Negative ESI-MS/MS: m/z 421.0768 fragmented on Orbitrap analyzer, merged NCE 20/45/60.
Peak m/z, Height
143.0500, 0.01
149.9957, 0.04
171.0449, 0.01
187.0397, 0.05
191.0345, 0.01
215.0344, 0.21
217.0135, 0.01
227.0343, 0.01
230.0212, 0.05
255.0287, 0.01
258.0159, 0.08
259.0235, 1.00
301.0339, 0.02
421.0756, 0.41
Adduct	[M-H]-
Formula	C19H18O11
Class	Benzopyrans / 1-benzopyrans
Groups	phenol; alcohol; glycoside; benzene ring
Smiles	O=c1c2c(O)cc(OC3OC(CO)C(O)C(O)C3O)cc2oc2c(O)ccc(O)c12
